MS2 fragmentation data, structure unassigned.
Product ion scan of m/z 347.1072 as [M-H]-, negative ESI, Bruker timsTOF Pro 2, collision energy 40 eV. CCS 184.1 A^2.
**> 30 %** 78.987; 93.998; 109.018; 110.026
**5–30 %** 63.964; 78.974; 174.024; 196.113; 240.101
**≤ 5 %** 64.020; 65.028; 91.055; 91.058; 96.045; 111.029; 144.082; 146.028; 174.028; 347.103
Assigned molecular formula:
C17H20N2O4S
Functional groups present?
amide, sulfonamide, benzene ring, furan
Putative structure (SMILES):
CS(=O)(=O)NCc1ccc(C(=O)NC2CCCc3ccccc32)o1
